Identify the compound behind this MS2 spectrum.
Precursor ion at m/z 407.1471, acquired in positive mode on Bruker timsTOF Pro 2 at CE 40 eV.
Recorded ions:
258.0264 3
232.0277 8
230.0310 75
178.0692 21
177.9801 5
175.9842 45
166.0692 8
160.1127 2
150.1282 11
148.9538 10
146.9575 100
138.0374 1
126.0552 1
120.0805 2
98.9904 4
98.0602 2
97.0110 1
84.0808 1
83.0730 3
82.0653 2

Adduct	[M+H]+
Neutral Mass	406.1385
Precursor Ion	C20H27N2O3S2+
Fragments	230.0310 C9H12NO2S2+, 177.9801 C8H4NS2+, 175.9842 C5H6NO2S2+, 150.1282 C10H16N+, 146.9575 C4H3O2S2+
Formula	C20H26N2O3S2
Rdbe	9
Groups	amide, sulfonamide, benzene ring, piperidine, thiophene
Smiles	N1(S(=O)(=O)c2cccs2)CCCC(C(=O)Nc2ccccc2C(C)CC)C1
Name	N-[2-(butan-2-yl)phenyl]-1-(thiophene-2-sulfonyl)piperidine-3-carboxamide
